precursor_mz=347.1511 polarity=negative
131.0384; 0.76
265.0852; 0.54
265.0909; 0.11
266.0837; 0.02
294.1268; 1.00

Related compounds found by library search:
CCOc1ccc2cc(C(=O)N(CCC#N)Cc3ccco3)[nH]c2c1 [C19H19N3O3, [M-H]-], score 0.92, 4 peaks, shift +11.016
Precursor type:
[M-H]-
Neutral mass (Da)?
348.1586
Give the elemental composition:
C20H20N4O2
Major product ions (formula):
294.1268 C17H16N3O2-, 265.0852 C15H11N3O2-
Identity:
N-(2-cyanoethyl)-6-ethoxy-N-[(pyridin-3-yl)methyl]-1H-indole-2-carboxamide
Compound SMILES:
c1cc(OCC)cc2[nH]c(C(=O)N(CCC#N)Cc3cccnc3)cc12
Instrument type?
Bruker timsTOF Pro 2
Which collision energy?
20/40/60 eV combined
CCS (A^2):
198.5
